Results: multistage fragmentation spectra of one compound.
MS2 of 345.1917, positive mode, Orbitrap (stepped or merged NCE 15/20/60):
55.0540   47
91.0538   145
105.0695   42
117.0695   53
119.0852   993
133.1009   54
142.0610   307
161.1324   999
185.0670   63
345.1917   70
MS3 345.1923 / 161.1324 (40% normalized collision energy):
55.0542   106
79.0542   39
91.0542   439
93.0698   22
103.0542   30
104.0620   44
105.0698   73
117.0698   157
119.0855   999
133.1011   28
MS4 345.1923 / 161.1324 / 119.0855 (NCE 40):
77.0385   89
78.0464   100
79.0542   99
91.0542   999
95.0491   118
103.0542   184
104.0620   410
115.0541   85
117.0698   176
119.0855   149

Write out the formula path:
C18H25N4O3+, minus C6H8N4O3 gives C12H17+, minus C3H6 gives C9H11+
adduct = [M+H]+
formula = C18H24N4O3
smiles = CCc1ccc(C(NC(=O)N2CC3(C2)NC(=O)NC3=O)C(C)C)cc1
